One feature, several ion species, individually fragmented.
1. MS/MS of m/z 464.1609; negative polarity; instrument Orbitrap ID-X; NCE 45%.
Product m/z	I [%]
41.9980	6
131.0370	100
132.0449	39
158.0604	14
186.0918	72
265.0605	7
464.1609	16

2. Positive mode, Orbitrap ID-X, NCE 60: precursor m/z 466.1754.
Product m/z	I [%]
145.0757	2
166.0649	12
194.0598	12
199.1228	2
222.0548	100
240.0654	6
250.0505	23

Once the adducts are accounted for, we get 465.1682 from 464.1609 as [M-H]-, 465.1681 from 466.1754 as [M+H]+.
{"formula": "C28H23N3O4", "fragments": "from the [M-H]- precursor, 265.0605 C15H9N2O3-, 186.0918 C12H12NO-, 158.0604 C10H8NO-, 132.0449 C8H6NO-, 131.0370 C8H5NO-", "smiles": "O=C1Nc2ccccc2C1C1CCN(C(=O)c2cccc(N3C(=O)c4ccccc4C3=O)c2)CC1"}
